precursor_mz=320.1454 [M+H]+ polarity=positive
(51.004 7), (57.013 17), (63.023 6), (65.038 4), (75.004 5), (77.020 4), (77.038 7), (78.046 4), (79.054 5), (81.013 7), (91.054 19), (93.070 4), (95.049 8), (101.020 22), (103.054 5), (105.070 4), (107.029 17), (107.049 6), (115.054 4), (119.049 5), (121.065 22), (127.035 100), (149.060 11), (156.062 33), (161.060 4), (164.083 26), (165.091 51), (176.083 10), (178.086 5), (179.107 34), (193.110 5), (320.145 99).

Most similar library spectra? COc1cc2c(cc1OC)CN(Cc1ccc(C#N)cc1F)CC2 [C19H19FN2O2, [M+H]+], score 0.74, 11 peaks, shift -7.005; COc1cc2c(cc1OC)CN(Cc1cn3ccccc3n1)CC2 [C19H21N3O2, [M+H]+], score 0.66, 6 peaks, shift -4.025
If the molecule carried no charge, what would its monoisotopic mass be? 319.1384
Possible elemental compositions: C18H19F2NO2 (-0.8 ppm), C10H23F2N3O4S (+1.2 ppm), C13H20ClF2N5 (+1.9 ppm), C11H16F3N7O (+4.0 ppm), C13H22FN3O3S (+4.8 ppm); 21 CHNOPSFCl formulas within 5 ppm
State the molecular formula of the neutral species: C18H19F2NO2
Deduce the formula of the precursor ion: C18H20F2NO2+
In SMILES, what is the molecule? COc1cc2c(cc1OC)CN(Cc1cc(F)cc(F)c1)CC2
Instrument: Orbitrap ID-X, MSn scans merged into one pseudo-MS2
Which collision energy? merged NCE 20/30/40/45/60
